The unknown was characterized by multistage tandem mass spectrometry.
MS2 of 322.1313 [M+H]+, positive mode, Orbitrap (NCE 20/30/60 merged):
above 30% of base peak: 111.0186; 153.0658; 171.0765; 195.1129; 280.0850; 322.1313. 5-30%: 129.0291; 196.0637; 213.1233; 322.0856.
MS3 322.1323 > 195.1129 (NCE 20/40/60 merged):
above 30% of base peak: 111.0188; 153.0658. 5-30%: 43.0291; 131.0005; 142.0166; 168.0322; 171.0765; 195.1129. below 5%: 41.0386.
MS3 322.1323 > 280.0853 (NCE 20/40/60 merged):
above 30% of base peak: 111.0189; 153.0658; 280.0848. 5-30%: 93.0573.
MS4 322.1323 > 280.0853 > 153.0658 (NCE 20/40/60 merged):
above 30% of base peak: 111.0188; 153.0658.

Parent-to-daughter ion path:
C16H21ClN3O2+ -(C6H6ClN)-> C10H15N2O2+
C16H21ClN3O2+ -(C3H6)-> C13H15ClN3O2+ -(C6H6ClN)-> C7H9N2O2+
Question: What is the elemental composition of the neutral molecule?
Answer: C16H20ClN3O2
Question: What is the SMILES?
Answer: CCCOc1nn(CCC)cc1C(=O)Nc1ccccc1Cl
